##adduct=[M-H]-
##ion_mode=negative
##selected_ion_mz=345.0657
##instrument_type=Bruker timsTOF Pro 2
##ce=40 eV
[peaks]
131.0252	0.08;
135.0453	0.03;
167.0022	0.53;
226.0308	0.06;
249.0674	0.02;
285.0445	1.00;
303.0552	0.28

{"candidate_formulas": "C17H15ClN2O4 (+2.7 ppm), C15H17ClF2N2OS (+3.3 ppm), C10H17ClF6N2S (+7.1 ppm), C15H14F4N2OS (-9.6 ppm); 113 CHNOPSFCl formulas within 10 ppm", "formula": "C17H15ClN2O4", "neutral_losses": "C2H2O (ketene) to 303.0552", "groups": "ester; amide; methoxy; benzene ring; aryl chloride", "smiles": "COC(=O)c1cccc(C(=O)Nc2ccc(Cl)cc2NC(C)=O)c1"}
